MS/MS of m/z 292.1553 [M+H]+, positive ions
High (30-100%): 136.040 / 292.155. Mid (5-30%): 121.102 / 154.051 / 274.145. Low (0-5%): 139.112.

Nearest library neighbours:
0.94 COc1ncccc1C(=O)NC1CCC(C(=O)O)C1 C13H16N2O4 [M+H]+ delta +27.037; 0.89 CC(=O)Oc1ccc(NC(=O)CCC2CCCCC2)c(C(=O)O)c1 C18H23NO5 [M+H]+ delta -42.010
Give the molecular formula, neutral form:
C16H21NO4
Fragment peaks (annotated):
274.145 C16H20NO3+; 154.051 C7H8NO3+; 136.040 C7H6NO2+; 121.102 C9H13+
Name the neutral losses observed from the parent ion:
H2O (water) to 274.145
Please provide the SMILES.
O=C(CCC1CCCCC1)Nc1ccc(C(=O)O)c(O)c1
Q: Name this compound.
4-(3-cyclohexylpropanamido)-2-hydroxybenzoic acid
Which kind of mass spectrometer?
Bruker timsTOF Pro 2
CE:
20 eV
